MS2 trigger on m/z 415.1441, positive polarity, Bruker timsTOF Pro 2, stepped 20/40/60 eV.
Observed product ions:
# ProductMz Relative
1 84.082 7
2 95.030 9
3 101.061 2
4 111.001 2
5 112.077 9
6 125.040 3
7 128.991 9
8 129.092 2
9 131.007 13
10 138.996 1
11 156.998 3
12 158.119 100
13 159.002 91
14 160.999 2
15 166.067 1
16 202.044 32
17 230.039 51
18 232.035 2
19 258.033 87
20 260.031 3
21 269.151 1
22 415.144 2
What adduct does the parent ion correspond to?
[M+H]+
Molecular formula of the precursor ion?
C19H25ClFN2O5+
Indicative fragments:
84.082 = tetrahydropyridinium (piperidine type)
MolecularFormula:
C19H24ClFN2O5
Ring/double-bond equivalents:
8
Key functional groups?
ester; amide; benzene ring; piperidine; aryl fluoride; aryl chloride
Putative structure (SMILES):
CCOC(=O)C1CCCN(C(=O)CN(C)C(=O)COc2ccc(F)cc2Cl)C1
